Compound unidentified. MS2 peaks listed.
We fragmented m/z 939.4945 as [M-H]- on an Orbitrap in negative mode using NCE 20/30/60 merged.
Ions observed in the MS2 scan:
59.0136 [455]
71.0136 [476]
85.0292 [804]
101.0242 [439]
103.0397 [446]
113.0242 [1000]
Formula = C48H76O18
Smiles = OC(=O)C12CCC(C)C(C)C1C1=CCC3C4(C)CCC(OC5OC(CO)C(O)C(OC6OC(C)C(OC7OC(C)C(O)C(O)C7O)C(O)C6O)C5O)C(C)(C)C4CCC3(C)C1(C(=O)O)CC2
